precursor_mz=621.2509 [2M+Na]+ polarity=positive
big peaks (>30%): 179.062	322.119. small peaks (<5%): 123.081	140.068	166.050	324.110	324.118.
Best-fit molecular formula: C13H21N3O3S
Can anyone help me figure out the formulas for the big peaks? 322.119 C13H21N3NaO3S+, 179.062 C7H12N2NaS+
What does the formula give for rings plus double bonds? 5
Detected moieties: methoxy; urea; thiazole
Give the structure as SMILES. CC(C)(C)c1cnc(NC(=O)NC2COCC2OC)s1
Which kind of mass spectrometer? Bruker timsTOF Pro 2
Energy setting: stepped 20/40/60 eV
CCS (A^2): 263.8
